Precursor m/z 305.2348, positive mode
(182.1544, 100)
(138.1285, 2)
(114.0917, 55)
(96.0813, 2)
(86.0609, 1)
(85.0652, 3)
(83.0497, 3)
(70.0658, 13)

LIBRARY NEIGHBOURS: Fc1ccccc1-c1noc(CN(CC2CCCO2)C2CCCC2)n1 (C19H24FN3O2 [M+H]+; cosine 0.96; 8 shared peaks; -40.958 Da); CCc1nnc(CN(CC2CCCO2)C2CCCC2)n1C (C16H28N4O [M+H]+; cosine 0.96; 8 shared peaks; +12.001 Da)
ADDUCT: [M+H]+
NEUTRAL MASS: 304.2263
CANDIDATE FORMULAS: C14H29FN4O2 (+0.2 ppm), C16H33ClN2O (-2.0 ppm), C17H28N4O (+4.0 ppm); 8 CHNOPSFCl formulas within 10 ppm
FORMULA: C17H28N4O
SMILES: C(c1nnc(C2CC2)n1C)N(CC1CCCO1)C1CCCC1
INSTRUMENT: Bruker timsTOF Pro 2
COLLISION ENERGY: 40 eV
